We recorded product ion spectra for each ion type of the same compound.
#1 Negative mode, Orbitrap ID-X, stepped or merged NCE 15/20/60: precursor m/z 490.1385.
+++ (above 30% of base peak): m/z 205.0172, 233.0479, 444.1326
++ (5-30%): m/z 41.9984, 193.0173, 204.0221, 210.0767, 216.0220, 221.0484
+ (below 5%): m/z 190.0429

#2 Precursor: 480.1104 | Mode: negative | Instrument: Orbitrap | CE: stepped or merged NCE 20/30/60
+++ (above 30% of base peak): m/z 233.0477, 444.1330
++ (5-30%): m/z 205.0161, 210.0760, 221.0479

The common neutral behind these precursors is 445.1403 from 490.1385 as [M+HCOO]-, 445.1410 from 480.1104 as [M+Cl]-.
Formula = C22H24ClN3O5
Fragments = from the [M+Cl]- precursor, 444.1330 C22H23ClN3O5-, 233.0477 C12H10ClN2O-, 221.0479 C11H10ClN2O-
Class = Piperidines
Smiles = COc1cc(C(=O)N2CCC3(CC2)NC(=O)c2ccc(Cl)cc2N3)cc(OC)c1OC
Name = 7'-CHLORO-1-(3,4,5-TRIMETHOXYBENZOYL)-3',4'-DIHYDRO-1'H-SPIRO[PIPERIDINE-4,2'-QUINAZOLIN]-4'-ONE
